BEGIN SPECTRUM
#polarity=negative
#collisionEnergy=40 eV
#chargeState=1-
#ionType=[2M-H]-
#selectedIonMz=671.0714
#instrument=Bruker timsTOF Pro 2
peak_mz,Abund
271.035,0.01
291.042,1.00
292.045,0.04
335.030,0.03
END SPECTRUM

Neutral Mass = 336.0392
Formula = C12H11F3N2O4S
Rdbe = 7
